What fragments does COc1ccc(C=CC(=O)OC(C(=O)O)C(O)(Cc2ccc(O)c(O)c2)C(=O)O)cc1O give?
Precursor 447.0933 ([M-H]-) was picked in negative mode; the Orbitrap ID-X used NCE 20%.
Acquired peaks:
above 30% of base peak: 181.0505 253.0344
5-30%: 109.0295 165.0556 191.0347 209.0452 235.0240
below 5%: 72.9930 99.0088 179.0347
